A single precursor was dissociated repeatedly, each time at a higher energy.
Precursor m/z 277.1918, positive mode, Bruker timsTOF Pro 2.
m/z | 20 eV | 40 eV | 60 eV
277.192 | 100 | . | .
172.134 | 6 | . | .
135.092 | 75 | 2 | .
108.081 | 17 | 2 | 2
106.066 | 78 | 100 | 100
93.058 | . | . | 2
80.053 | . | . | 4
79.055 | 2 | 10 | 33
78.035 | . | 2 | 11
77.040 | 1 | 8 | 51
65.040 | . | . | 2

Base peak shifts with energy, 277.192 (C16H25N2O2+) first, then 106.066 (C7H8N+) at the top of the ramp.
Q: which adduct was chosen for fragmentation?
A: [M+H]+
Q: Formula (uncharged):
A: C16H24N2O2
Q: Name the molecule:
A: methyl 1-({[(2-methylpyridin-3-yl)methyl]amino}methyl)cyclohexane-1-carboxylate
Q: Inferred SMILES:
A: COC(=O)C1(CNCc2cccnc2C)CCCCC1
